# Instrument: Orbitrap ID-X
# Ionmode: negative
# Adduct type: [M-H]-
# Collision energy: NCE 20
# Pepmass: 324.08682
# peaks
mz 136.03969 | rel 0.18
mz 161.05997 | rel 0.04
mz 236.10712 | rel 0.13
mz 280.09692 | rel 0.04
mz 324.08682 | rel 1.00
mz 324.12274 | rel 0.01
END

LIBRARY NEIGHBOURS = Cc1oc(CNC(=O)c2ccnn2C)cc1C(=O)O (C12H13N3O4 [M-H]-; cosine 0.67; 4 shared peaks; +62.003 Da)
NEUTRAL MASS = 325.0950
CANDIDATE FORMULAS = C16H17F2NO2S (-2.2 ppm), C8H17Cl2N9O (+2.4 ppm), C18H15NO5 (-2.8 ppm), C8H19ClF3N5OS (-3.1 ppm), C10H17ClFN5O4 (-3.7 ppm); 31 CHNOPSFCl formulas within 5 ppm
FORMULA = C18H15NO5
FRAGMENTS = 280.09692 C17H14NO3-, 236.10712 C16H14NO-, 136.03969 C7H6NO2-
NEUTRAL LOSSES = CO2 (carbon dioxide) to 280.09692
SMILES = CC1(C(=O)Nc2ccccc2C(=O)O)Cc2ccccc2C(=O)O1
